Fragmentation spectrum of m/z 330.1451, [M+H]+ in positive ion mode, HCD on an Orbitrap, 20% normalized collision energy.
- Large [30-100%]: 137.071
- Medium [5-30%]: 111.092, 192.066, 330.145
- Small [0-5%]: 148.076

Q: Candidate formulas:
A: C17H19N3O4 (+0.8 ppm), C10H16F5N7 (-2.8 ppm), C12H19F4N3O3 (+4.8 ppm); 24 CHNOPSFCl formulas within 5 ppm
Q: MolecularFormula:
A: C17H19N3O4
Q: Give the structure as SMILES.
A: Cc1nn(C)c(C)c1C(=O)N1CCOc2ccccc2C1C(=O)O
Q: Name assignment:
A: 4-(1,3,5-trimethyl-1H-pyrazole-4-carbonyl)-2,3,4,5-tetrahydro-1,4-benzoxazepine-5-carboxylic acid
